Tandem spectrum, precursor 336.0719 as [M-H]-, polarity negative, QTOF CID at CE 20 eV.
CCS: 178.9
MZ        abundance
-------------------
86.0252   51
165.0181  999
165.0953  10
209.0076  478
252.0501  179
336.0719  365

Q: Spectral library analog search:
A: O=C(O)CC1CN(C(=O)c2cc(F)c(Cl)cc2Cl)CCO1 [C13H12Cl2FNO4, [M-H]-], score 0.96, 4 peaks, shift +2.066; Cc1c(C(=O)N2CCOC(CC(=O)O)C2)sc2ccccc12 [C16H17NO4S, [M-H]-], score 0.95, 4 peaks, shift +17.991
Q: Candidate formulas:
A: C16H16FNO4S (+2.3 ppm), C18H18Cl2FN (-2.5 ppm), C11H14F3N5O2S (-8.5 ppm); 84 CHNOPSFCl formulas within 10 ppm
Q: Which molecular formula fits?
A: C16H16FNO4S
Q: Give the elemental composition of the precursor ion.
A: C16H15FNO4S-
Q: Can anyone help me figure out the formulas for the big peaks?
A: 252.0501 C12H11FNO2S-, 165.0181 C9H6FS-, 86.0252 C3H4NO2-
Q: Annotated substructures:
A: carboxylic acid; amide; benzene ring; morpholine; thiophene; aryl fluoride
Q: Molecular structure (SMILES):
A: Cc1c(C(=O)N2CCOC(CC(=O)O)C2)sc2ccc(F)cc12
